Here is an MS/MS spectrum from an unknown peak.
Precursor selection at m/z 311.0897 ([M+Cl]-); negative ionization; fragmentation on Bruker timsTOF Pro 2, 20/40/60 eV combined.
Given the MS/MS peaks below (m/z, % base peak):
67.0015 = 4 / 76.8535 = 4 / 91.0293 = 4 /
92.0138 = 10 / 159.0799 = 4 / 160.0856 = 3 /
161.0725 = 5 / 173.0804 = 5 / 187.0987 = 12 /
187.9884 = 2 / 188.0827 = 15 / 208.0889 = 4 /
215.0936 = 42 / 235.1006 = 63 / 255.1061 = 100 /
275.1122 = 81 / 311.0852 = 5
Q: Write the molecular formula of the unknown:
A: C11H15F3N4O
Q: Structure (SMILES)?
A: FC(F)(F)C1CNCC1C(=O)NCc1ccnn1C
